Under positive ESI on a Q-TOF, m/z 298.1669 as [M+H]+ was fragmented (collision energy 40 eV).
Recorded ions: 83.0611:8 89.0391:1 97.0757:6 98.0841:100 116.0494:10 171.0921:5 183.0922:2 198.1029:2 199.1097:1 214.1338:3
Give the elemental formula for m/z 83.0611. C4H7N2+. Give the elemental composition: C16H19N5O. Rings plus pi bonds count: 10. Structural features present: tertiary amine; nitrile; benzene ring; piperazine. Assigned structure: Cc1noc(C2CN(Cc3ccccc3C#N)CCN2C)n1.
